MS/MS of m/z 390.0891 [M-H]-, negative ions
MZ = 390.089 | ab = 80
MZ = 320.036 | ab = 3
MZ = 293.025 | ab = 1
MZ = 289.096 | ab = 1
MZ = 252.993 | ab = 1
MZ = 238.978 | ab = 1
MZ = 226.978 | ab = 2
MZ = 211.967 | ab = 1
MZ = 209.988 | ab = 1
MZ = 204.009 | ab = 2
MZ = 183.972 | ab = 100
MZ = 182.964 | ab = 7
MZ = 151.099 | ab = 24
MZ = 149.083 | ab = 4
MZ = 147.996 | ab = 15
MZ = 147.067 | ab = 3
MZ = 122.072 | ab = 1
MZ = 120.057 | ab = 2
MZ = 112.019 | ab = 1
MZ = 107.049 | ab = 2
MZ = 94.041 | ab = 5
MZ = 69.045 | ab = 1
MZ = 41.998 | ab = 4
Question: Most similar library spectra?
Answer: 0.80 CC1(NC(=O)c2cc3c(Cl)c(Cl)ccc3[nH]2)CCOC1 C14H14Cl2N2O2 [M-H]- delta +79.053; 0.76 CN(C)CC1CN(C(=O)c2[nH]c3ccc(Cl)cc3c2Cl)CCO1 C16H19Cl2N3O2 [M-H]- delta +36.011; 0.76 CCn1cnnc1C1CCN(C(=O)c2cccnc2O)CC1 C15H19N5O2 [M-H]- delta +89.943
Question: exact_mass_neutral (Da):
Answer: 391.0967
Question: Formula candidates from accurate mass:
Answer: C18H18ClF4NO2 (+0.4 ppm), C18H19Cl2N5O (-0.7 ppm), C13H19Cl2F4N5 (+2.6 ppm), C14H19FN3O7P (+4.9 ppm); 81 CHNOPSFCl formulas within 5 ppm
Question: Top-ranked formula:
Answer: C18H19Cl2N5O
Question: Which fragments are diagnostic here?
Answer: 41.998 = cyanate
Question: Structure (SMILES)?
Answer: CCn1cnnc1C1CCN(C(=O)c2cc3c(Cl)c(Cl)ccc3[nH]2)CC1
Question: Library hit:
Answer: 4,5-dichloro-2-[4-(4-ethyl-4H-1,2,4-triazol-3-yl)piperidine-1-carbonyl]-1H-indole
Question: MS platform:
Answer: Orbitrap ID-X, MSn scans merged into one pseudo-MS2
Question: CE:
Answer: NCE 20/40/60 merged
